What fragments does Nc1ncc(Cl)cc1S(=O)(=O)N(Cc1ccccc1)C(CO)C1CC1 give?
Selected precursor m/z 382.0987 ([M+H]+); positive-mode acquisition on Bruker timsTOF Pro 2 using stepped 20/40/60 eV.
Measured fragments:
(91.0549, 1.00) "C7H7+" | (106.0656, 0.08) "C7H8N+" | (127.0066, 0.02) "C5H4ClN2+" | (190.1229, 0.03) "C12H16NO+" | (192.9838, 0.03) | (298.0416, 0.45) "C12H13ClN3O2S+" | (382.0992, 0.22) "C17H21ClN3O3S+"
